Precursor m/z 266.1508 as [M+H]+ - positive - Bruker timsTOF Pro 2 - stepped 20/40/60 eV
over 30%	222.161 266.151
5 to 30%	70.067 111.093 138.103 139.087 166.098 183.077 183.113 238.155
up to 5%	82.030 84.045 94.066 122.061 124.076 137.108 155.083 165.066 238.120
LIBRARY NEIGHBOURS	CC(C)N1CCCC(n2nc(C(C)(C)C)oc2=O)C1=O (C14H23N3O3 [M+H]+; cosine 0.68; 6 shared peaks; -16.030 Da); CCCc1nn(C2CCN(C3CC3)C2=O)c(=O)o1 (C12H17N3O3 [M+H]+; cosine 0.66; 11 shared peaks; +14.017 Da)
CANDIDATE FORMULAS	C13H19N3O3 (+3.3 ppm), C11H16FN7 (-6.0 ppm), C7H20N7O2P (+7.2 ppm); 11 CHNOPSFCl formulas within 10 ppm
FORMULA	C13H19N3O3
FRAGMENTS	238.155 C12H20N3O2+; 222.161 C12H20N3O+; 183.077 C8H11N2O3+; 166.098 C8H12N3O+; 139.087 C7H11N2O+; 138.103 C7H12N3+; 111.093 C6H11N2+; 70.067 C4H8N+
SMILES	CC(C)(C)c1nn(C2CCN(C3CC3)C2=O)c(=O)o1
